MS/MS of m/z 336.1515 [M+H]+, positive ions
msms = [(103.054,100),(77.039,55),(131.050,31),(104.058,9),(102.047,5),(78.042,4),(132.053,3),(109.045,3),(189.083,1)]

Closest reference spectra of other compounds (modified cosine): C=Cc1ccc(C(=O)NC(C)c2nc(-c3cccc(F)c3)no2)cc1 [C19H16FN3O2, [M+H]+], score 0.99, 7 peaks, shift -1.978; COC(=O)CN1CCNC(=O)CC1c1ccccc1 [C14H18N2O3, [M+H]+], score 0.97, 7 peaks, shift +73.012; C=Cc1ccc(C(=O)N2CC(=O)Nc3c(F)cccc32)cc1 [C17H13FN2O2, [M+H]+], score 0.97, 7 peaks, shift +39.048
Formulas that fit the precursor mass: C22H22ClN (+0.4 ppm), C20H18FN3O (+2.5 ppm), C11H24ClF2N3O4 (+5.6 ppm), C15H27ClNO3P (+7.5 ppm), C11H21F4N3O4 (-7.7 ppm); 46 CHNOPSFCl formulas within 10 ppm
Write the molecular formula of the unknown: C20H18FN3O
Fragment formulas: 131.050 C9H7O+, 103.054 C8H7+, 77.039 C6H5+
Key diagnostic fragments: 109.045 = fluorobenzyl; 77.039 = phenyl
Which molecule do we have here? 4-ethenyl-N-{2-[1-(4-fluorophenyl)-1H-pyrazol-3-yl]ethyl}benzamide
Best-matching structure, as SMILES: C=Cc1ccc(C(=O)NCCc2ccn(-c3ccc(F)cc3)n2)cc1
Instrument: Bruker timsTOF Pro 2
Collision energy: 60 eV
CCS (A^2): 181.1
